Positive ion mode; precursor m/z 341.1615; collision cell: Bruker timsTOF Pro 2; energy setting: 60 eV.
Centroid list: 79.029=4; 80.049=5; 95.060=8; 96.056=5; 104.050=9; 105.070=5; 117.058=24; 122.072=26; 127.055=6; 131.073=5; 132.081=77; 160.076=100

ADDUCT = [M+H]+
FORMULA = C18H20N4O3
SMILES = CC(=O)N1CCCc2cc(C(=O)OCCNc3ncccn3)ccc21
